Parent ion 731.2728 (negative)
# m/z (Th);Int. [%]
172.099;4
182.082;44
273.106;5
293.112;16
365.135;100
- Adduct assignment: [2M-H]-
- From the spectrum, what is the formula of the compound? C15H21F3N2O5
- Annotate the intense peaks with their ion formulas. 293.112 C12H16F3N2O3-; 273.106 C12H15F2N2O3-; 182.082 C9H12NO3-; 172.099 C8H14NO3-
- What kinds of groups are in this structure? carboxylic acid, amide, lactam, trifluoromethyl
- Connectivity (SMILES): O=C(O)CCN(CC1CCCO1)C(=O)C1CC(=O)N(CC(F)(F)F)C1
- Proper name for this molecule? 3-{1-[5-oxo-1-(2,2,2-trifluoroethyl)pyrrolidin-3-yl]-N-[(oxolan-2-yl)methyl]formamido}propanoic acid
- MS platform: Bruker timsTOF Pro 2
- Which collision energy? stepped 20/40/60 eV
- CCS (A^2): 257.1
